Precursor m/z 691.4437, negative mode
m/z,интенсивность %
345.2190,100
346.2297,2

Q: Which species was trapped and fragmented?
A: [2M-H]-
Q: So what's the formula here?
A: C20H30N2O3
Q: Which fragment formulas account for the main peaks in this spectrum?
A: 345.2190 C20H29N2O3-
Q: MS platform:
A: Bruker timsTOF Pro 2
Q: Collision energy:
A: 20 eV
Q: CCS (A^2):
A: 264.3
